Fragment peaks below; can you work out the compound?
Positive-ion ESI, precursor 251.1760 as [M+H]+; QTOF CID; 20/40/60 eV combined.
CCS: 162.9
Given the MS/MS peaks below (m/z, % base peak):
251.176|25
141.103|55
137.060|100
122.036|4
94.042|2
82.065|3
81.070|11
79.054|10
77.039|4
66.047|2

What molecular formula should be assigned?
C14H22N2O2
Top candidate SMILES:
CCc1oc(C(=O)N2CCC(CNC)C2)cc1C
